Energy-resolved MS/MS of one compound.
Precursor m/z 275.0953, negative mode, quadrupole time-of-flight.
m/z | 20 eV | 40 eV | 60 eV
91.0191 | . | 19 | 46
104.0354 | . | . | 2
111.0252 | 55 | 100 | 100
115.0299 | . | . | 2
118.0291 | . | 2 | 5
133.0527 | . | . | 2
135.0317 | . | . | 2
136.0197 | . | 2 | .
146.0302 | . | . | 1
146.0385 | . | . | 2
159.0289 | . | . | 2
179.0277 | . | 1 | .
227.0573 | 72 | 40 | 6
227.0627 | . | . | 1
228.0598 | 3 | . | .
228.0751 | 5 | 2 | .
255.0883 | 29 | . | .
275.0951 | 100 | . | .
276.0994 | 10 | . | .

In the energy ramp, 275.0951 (C13H12FN4O2-) starts as the base peak and 111.0252 (C6H4FO-) ends as it.
Q: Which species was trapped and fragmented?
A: [M-H]-
Q: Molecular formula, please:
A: C13H13FN4O2
Q: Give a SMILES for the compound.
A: O=C(Nc1nnc2n1CCCC2)c1c(O)cccc1F
